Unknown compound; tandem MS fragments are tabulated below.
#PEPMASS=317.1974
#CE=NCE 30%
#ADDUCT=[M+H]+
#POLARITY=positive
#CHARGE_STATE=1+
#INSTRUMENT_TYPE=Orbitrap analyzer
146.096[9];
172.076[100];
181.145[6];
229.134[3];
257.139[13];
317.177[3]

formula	C17H24N4O2
smiles	Cc1ccc(-n2cc(C(=O)NCCCOC(C)C)nn2)cc1C
